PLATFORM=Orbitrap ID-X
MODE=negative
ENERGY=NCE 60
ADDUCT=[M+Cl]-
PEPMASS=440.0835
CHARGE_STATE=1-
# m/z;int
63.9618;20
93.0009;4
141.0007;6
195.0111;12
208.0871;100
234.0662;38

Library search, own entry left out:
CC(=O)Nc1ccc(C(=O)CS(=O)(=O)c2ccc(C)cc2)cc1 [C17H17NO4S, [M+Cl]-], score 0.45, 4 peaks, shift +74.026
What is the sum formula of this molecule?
C22H19N3O3S
Looking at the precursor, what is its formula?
C22H19ClN3O3S-
What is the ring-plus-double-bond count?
15
Assigned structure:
CCS(=O)(=O)c1ccccc1C(=O)Nc1ccccc1-c1nc2ccccc2[nH]1
